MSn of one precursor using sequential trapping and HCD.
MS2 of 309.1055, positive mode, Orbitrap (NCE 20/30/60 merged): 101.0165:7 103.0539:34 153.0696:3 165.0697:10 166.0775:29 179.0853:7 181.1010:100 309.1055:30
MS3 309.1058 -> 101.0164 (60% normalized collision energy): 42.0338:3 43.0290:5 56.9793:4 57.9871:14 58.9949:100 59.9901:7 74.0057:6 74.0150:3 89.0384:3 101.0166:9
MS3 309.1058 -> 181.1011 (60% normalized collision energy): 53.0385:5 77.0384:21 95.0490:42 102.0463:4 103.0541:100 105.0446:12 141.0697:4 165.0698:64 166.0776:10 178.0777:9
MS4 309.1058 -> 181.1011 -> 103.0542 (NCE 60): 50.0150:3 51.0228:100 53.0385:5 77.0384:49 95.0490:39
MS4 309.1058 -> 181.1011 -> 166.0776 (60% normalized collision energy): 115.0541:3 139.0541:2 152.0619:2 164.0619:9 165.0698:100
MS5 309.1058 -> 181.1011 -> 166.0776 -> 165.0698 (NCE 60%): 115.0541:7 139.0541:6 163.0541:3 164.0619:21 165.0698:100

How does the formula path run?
C18H17N2OS+ -(C15H12O)-> C3H5N2S+
C18H17N2OS+ -(C4H4N2OS)-> C14H13+ -(C6H6)-> C8H7+
C18H17N2OS+ -(C4H4N2OS)-> C14H13+ -(CH3)-> C13H10+ -(H)-> C13H9+
adduct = [M+H]+
formula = C18H16N2OS
smiles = CC(C(=O)Nc1nccs1)(c1ccccc1)c1ccccc1
